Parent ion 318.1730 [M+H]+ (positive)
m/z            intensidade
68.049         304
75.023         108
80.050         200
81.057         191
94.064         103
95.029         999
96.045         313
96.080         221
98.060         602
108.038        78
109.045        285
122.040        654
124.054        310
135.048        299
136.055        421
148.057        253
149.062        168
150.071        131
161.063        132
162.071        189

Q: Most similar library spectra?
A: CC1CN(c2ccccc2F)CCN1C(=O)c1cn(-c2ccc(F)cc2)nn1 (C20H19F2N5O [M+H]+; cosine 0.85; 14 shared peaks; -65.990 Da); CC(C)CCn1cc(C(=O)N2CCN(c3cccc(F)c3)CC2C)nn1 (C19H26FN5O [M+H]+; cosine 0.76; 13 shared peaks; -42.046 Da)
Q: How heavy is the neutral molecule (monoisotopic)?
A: 317.1652
Q: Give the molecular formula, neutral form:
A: C16H20FN5O
Q: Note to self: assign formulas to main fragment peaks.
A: 122.040 C7H5FN+; 98.060 C5H8NO+; 95.029 C6H4F+
Q: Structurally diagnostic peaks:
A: 109.045 = fluorobenzyl
Q: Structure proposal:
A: Cc1c(C(=O)N2CCN(c3cccc(F)c3)CC2C)nnn1C
Q: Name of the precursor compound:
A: 1-(1,5-dimethyl-1H-1,2,3-triazole-4-carbonyl)-4-(3-fluorophenyl)-2-methylpiperazine
Q: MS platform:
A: Bruker timsTOF Pro 2
Q: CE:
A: 60 eV
Q: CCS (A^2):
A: 173.6
